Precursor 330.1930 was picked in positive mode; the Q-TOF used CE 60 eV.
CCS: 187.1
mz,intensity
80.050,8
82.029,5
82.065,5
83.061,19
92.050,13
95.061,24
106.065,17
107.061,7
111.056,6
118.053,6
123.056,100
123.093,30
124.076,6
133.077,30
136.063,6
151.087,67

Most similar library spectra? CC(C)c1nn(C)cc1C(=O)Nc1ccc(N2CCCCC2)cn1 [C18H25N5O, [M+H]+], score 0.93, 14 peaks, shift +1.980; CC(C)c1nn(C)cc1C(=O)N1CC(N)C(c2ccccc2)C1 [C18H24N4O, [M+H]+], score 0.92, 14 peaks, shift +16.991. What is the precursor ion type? [M+H]+. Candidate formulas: C11H29Cl2N7 (-1.3 ppm), C17H23N5O2 (+1.7 ppm), C11H28ClN5O4 (+8.3 ppm), C10H28N5O5P (+8.9 ppm); 26 CHNOPSFCl formulas within 10 ppm. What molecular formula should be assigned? C17H23N5O2. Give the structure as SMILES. CC(C)c1nn(C)cc1C(=O)Nc1ccc(N2CCOCC2)cn1.
